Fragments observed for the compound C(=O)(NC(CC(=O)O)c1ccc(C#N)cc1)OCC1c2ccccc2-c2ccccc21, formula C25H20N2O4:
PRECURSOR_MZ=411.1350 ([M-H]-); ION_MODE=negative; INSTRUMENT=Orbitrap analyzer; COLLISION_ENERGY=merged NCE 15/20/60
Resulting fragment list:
41.9981 = 272 "CNO-", 102.0349 = 57 "C7H4N-", 128.0506 = 377 "C9H6N-", 143.0613 = 20 "C9H7N2-", 145.0766 = 48 "C9H9N2-", 189.0661 = 999 "C10H9N2O2-", 215.0454 = 302 "C11H7N2O3-"
